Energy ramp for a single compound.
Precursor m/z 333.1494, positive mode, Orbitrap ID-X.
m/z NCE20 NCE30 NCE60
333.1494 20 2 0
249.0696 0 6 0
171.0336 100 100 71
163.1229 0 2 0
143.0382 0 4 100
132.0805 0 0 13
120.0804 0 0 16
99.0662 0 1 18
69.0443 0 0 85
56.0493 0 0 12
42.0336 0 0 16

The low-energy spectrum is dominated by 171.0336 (C5H7N4OS+), the high-energy spectrum by 143.0382 (C4H7N4S+).
Question: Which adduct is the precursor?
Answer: [M+H]+
Question: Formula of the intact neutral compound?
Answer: C15H20N6OS
Question: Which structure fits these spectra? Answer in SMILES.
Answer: Cc1nnc(SCC(=O)N2CCN(c3ccccc3)CC2)n1N
